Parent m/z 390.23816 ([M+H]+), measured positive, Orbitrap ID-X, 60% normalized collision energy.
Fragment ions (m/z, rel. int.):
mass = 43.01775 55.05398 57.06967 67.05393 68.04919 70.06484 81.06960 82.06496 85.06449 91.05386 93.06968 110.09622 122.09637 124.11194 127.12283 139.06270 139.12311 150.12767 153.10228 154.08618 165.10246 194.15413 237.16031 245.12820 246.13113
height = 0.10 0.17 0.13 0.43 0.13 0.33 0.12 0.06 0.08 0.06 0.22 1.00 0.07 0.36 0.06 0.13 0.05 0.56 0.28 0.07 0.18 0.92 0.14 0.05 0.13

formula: C21H31N3O4
smiles: COc1cccc(NC(=O)NC2CC3CCC(C2)N3C2CCOCC2)c1OC
